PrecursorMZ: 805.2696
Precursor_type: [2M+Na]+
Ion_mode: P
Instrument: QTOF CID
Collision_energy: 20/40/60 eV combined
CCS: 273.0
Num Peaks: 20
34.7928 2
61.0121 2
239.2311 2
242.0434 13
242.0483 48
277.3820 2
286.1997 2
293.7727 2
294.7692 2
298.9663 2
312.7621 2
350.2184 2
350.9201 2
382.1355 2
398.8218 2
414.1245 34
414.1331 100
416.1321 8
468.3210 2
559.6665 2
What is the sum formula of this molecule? C18H22ClN5O3
Precursor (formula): C36H44Cl2N10NaO6+
Any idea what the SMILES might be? CN(C)CCN(CC(=O)O)C(=O)c1nc(C2CC2)n(-c2ccccc2Cl)n1
Assigned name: 2-{1-[1-(2-chlorophenyl)-5-cyclopropyl-1H-1,2,4-triazol-3-yl]-N-[2-(dimethylamino)ethyl]formamido}acetic acid
